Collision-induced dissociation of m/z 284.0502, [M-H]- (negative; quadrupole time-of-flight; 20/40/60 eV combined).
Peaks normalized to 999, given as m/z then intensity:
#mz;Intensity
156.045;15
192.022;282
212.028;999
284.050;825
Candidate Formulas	C12H5F2N7 (+0.1 ppm), C8H10F3N3O5 (+0.8 ppm), C13H13ClFNO3 (+2.4 ppm), C8H13F2N3O4S (-7.0 ppm), C10H17ClFNO3S (-9.5 ppm); 42 CHNOPSFCl formulas within 10 ppm
Formula	C13H13ClFNO3
Smiles	O=C(O)CCNC(=O)C1CC1c1c(F)cccc1Cl
